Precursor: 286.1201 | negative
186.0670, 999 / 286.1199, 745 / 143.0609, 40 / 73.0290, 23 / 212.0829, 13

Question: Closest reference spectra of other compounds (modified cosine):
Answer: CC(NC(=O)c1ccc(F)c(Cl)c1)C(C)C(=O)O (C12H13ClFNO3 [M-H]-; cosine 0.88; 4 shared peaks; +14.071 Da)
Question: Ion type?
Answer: [M-H]-
Question: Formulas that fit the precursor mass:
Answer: C15H17N3O3 (+1.3 ppm), C10H18ClN7O (+4.3 ppm), C11H23ClFNO4 (-9.0 ppm); 29 CHNOPSFCl formulas within 10 ppm
Question: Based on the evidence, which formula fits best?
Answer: C15H17N3O3
Question: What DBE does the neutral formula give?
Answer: 9
Question: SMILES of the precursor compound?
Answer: CC(NC(=O)c1ccc(-n2cccn2)cc1)C(C)C(=O)O
Question: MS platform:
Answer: Bruker timsTOF Pro 2
Question: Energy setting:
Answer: 20/40/60 eV combined
Question: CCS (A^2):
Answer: 174.5
